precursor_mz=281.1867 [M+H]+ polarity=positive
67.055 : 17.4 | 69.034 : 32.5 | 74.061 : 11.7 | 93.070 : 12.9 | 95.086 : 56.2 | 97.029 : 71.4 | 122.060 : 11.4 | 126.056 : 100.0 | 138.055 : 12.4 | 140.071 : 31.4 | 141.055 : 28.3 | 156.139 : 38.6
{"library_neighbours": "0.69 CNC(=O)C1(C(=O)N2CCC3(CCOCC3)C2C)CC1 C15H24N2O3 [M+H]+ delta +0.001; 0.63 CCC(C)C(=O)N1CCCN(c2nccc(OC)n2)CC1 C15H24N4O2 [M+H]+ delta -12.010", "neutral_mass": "280.1787", "formula": "C15H24N2O3", "fragments": "126.056 C6H8NO2+, 97.029 C5H5O2+, 95.086 C7H11+", "smiles": "CNC(=O)C1(C(=O)N2CCOCC(C3CCC3)C2)CC1", "instrument": "Bruker timsTOF Pro 2", "collision_energy": "40 eV", "ccs": "166.9"}
